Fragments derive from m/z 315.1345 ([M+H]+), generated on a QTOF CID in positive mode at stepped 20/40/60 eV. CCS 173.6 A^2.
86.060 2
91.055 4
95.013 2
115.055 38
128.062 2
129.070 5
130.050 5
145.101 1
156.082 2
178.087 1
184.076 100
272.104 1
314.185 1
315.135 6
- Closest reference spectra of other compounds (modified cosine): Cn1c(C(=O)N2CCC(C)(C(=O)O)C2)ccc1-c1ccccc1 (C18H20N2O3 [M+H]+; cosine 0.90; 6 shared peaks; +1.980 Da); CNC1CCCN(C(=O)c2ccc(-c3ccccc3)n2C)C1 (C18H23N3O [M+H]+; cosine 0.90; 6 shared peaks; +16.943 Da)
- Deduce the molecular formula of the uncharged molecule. C17H18N2O4
- Deduce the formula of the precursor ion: C17H19N2O4+
- Formula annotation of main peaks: 184.076 C12H10NO+; 130.050 C5H8NO3+
- Structure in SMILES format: Cn1c(C(=O)N2CCOC(C(=O)O)C2)ccc1-c1ccccc1
